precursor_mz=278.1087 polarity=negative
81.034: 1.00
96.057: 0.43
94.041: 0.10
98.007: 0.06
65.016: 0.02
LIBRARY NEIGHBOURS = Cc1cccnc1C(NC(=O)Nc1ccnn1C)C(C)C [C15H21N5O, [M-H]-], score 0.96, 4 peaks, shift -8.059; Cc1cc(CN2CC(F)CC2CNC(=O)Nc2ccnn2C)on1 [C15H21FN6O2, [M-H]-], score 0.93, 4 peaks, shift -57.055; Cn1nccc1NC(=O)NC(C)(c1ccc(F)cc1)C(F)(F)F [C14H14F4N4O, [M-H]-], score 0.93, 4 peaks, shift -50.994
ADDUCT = [M-H]-
NEUTRAL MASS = 279.1154
FORMULA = C12H17N5OS
FRAGMENTS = 98.007 C4H4NS-; 96.057 C4H6N3-; 94.041 C4H4N3-
SMILES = CCC(NC(=O)Nc1ccnn1C)c1nc(C)cs1
INSTRUMENT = Bruker timsTOF Pro 2
COLLISION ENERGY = 60 eV
CCS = 172.1
